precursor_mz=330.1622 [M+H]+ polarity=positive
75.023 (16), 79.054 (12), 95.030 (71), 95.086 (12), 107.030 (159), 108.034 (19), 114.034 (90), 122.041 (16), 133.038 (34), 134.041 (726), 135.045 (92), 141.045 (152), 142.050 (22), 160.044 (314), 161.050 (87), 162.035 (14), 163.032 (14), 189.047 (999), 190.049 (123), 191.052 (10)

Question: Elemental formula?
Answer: C18H20FN3O2
Question: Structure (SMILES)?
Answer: O=C(c1ccn(-c2cccc(F)c2)n1)N1CC2CCCC2(CO)C1
Question: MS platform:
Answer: Bruker timsTOF Pro 2
Question: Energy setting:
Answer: 60 eV
Question: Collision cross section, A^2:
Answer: 179.6
